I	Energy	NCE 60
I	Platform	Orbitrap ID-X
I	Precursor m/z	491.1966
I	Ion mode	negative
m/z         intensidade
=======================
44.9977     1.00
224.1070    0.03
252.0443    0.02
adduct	[M+HCOO]-
candidate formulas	C22H30N4O4S (-0.9 ppm), C30H26N2O2 (-2.3 ppm), C19H37ClFO6P (-3.7 ppm), C25H29F3N2S (-4.4 ppm); 90 CHNOPSFCl formulas within 5 ppm
formula	C22H30N4O4S
smiles	CCc1nc(-c2ccc(S(=O)(=O)N3CCC(C(=O)NC4CCCCC4)CC3)cc2)no1
name	N-CYCLOHEXYL-1-[4-(5-ETHYL-1,2,4-OXADIAZOL-3-YL)BENZENESULFONYL]PIPERIDINE-4-CARBOXAMIDE
